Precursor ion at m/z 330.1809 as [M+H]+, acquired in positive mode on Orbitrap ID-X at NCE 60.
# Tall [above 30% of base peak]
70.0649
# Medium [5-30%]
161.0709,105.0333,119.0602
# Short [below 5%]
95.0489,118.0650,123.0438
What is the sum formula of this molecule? C18H23N3O3
What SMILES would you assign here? CC(C)(C)OC(=O)N1CCCC1Cc1nnc(-c2ccccc2)o1
